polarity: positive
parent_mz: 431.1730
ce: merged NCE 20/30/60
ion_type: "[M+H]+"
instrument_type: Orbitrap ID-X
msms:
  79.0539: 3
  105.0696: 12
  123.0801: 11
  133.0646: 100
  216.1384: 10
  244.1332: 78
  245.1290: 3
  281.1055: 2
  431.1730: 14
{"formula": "C23H27ClN2O4", "smiles": "COc1cc(OC)c(NC(=O)C2CCCN(C(=O)c3cc(C)cc(C)c3)C2)cc1Cl"}
